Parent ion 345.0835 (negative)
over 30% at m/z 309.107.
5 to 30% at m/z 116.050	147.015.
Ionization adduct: [M+Cl]-
Predicted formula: C18H18N2OS
Which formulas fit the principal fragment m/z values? 309.107 C18H17N2OS-; 147.015 C8H5NS-; 116.050 C8H6N-
What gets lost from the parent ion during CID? ClH (hydrogen chloride) to 309.107
Name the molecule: N-(3,5-dimethylphenyl)-2-(1H-indol-3-ylsulfanyl)acetamide
Suggested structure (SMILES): c1c(C)cc(NC(=O)CSc2c[nH]c3ccccc23)cc1C
Instrument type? Orbitrap ID-X
Energy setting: NCE 20%
